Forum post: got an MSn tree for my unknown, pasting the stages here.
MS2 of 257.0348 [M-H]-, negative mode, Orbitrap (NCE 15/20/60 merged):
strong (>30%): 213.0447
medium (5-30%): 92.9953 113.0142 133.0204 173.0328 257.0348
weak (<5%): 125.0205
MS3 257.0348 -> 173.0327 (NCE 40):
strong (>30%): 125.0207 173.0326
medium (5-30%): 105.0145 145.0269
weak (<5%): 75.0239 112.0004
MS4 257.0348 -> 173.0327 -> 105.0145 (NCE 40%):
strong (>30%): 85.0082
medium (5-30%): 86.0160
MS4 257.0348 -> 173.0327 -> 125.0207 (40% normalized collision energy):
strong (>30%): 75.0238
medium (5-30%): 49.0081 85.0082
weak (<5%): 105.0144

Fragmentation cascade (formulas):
C8H6F5N2O2- -(CH2F2O2)-> C7H4F3N2- -(FHN2)-> C7H3F2-
Top-ranked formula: C8H7F5N2O2. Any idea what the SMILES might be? n1c(C(F)(F)F)c(C(=O)O)c(C(F)F)n1CC. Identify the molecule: 5-(difluoromethyl)-1-ethyl-3-(trifluoromethyl)-1H-pyrazole-4-carboxylic acid.
